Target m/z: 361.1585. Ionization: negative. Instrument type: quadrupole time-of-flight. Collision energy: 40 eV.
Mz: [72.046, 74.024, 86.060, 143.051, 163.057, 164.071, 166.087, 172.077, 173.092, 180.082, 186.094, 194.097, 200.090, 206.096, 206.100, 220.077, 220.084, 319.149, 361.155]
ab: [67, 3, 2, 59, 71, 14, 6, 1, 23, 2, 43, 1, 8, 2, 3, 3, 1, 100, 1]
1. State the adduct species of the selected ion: [M-H]-
2. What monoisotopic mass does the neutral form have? 362.1653
3. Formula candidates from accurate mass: C16H24F2N2O5 (+1.2 ppm), C10H28FN6O3PS (-2.1 ppm), C19H26F4S (-9.3 ppm); 77 CHNOPSFCl formulas within 10 ppm
4. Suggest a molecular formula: C16H24F2N2O5
5. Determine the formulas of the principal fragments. 319.149 C14H21F2N2O4-; 186.094 C9H13FNO2-; 173.092 C7H13N2O3-; 163.057 C7H9F2O2-; 72.046 C3H6NO-
6. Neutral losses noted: C2H2O (ketene) to 319.149
7. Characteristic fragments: 74.024 = glycinate
8. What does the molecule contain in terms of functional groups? carboxylic acid; amide; morpholine
9. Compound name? 2-(N-{[4-(4,4-difluorocyclohexanecarbonyl)morpholin-2-yl]methyl}acetamido)acetic acid
10. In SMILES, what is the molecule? CC(=O)N(CC(=O)O)CC1CN(C(=O)C2CCC(F)(F)CC2)CCO1
